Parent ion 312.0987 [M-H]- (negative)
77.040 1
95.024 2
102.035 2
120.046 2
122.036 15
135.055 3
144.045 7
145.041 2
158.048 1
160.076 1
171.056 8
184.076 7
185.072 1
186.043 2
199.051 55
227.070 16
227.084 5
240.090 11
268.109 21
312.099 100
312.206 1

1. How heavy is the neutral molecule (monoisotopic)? 313.1063
2. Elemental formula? C16H15N3O4
3. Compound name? 3-[1-(3-methyl-1,2,4-oxadiazol-5-yl)-2-azabicyclo[2.1.1]hexane-2-carbonyl]benzoic acid
4. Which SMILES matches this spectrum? Cc1noc(C23CC(CN2C(=O)c2cccc(C(=O)O)c2)C3)n1
5. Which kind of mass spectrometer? Bruker timsTOF Pro 2
6. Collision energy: 20/40/60 eV combined
7. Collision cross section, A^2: 183.4
